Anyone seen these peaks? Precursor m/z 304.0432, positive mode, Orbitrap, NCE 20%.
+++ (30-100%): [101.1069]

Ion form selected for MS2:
[M+H]+
Molecular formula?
C12H15Cl2N3S
Any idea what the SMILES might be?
CN1CCN(C(=S)Nc2ccc(Cl)c(Cl)c2)CC1
